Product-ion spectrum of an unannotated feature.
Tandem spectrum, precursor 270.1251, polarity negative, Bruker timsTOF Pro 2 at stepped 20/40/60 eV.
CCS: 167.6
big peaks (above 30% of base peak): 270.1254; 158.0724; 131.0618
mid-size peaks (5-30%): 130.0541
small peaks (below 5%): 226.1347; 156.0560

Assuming [M-H]-, what neutral mass results? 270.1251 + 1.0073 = 271.1324 Da.
20 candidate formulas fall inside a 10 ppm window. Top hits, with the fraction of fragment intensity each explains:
C15H17N3O2 +1.1 ppm, 98%
C7H21N5O4S +3.5 ppm, 66%
C8H14FN9O +6.8 ppm, 96%
Unlike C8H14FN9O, C15H17N3O2 can explain m/z 226.1347, namely as C14H16N3-.
Consensus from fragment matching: C15H17N3O2 (+1.1 ppm error, RDBE 9).
Annotated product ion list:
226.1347 C14H16N3-, loss of carbon dioxide (CO2)
158.0724 C9H8N3-, loss of C6H8O2
156.0560 C9H6N3-, loss of C6H10O2
131.0618 C8H7N2-, loss of C7H9NO2
130.0541 C8H6N2-, loss of C7H10NO2
For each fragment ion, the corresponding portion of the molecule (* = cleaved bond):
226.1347 *C1CCCC1Nc1ncnc2ccc(C)cc12
158.0724 *Nc1ncnc2ccc(C)cc12
156.0560 *Nc1ncnc2ccc(C)cc12
131.0618 *c1ccc2ncnc(*)c2c1
Record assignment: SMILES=Cc1ccc2ncnc(NC3CCCC3C(=O)O)c2c1; formula=C15H17N3O2
Stereochemistry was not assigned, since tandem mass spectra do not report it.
